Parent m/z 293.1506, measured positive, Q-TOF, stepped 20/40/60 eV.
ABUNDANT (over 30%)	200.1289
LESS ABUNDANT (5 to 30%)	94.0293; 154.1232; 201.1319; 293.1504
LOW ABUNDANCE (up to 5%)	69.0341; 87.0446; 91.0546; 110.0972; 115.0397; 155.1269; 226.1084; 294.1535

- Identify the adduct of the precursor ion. [M+H]+
- What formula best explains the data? C15H20N2O4
- Structure, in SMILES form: O=C(O)C1CCC(C2CCN(C(=O)c3ccc[nH]3)CC2)O1
